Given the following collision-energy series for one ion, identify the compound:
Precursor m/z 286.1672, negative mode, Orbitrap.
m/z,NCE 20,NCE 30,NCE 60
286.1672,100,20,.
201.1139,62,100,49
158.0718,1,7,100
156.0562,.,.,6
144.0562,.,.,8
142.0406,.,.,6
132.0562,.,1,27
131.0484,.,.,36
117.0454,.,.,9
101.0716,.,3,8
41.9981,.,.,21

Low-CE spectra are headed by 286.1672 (C15H20N5O-); high-CE spectra are headed by 158.0718 (C9H8N3-).
adduct: [M-H]-
fragments: 201.1139 C11H13N4-; 158.0718 C9H8N3-; 132.0562 C7H6N3-; 131.0484 C7H5N3-; 41.9981 CNO-
formula: C15H21N5O
smiles: CN(C)CC(=O)N1CCN(c2cccc3[nH]cnc23)CC1
